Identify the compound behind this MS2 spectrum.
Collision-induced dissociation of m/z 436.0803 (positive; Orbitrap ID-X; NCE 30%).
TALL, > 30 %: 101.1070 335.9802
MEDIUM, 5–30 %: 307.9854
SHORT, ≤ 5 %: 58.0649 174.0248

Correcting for [M+H]+, the parent compound comes out at 436.0803 - 1.0073 = 435.0730 Da.
Elemental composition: C18H22BrN5OS, +0.4 ppm, RDBE 10.
Working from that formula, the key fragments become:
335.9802 C13H11BrN3OS+, loss of C5H12N2
307.9854 C12H11BrN3S+, loss of C6H12N2O
101.1070 C5H13N2+, loss of C13H10BrN3OS
Proposed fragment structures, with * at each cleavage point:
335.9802 *C(c1cccc(Br)c1)c1sc2nc(CC)nn2c1O
101.1070 *N1CCN(C)CC1
Assigned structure c1(O)c(C(c2cccc(Br)c2)N2CCN(C)CC2)sc2nc(CC)nn12; molecular formula C18H22BrN5OS.
